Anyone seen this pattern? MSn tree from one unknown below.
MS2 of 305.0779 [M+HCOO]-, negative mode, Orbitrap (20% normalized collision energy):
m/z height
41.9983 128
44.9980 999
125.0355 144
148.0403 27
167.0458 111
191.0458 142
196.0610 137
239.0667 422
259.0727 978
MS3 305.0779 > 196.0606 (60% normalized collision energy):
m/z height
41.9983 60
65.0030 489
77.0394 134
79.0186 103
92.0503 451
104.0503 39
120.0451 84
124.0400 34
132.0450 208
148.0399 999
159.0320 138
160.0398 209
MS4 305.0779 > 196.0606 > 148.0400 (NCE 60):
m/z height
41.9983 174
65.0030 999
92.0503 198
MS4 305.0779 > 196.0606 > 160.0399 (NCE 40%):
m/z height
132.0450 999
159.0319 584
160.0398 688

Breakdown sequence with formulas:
C11H14FN2O7- -(C2H4FNO3)-> C9H10NO4- -(CH4O2)-> C8H6NO2-
C11H14FN2O7- -(C2H4FNO3)-> C9H10NO4- -(H4O2)-> C9H6NO2-
formula: C10H13FN2O5
class: Pyrimidine nucleosides / Pyrimidine 2-deoxyribonucleosides
smiles: O=c1[nH]c(=O)n(C2OC(CO)C(O)C2F)cc1C
name: Clevudine
